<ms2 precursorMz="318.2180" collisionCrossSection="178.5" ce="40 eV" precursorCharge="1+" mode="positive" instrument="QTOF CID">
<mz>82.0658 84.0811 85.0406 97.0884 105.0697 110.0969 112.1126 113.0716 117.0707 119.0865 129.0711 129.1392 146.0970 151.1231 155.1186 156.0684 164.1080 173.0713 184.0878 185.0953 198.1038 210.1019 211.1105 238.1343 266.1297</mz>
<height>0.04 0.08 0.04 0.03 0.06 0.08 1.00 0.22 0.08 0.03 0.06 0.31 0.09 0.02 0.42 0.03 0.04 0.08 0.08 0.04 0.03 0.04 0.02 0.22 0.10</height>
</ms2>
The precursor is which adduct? [M+H]+
Based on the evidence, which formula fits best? C18H27N3O2
Which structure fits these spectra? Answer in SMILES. CCN1CC(C)C(NC(=O)NCC2Cc3ccccc3CO2)C1
What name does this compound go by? 1-{[(3S)-3,4-dihydro-1H-2-benzopyran-3-yl]methyl}-3-(1-ethyl-4-methylpyrrolidin-3-yl)urea
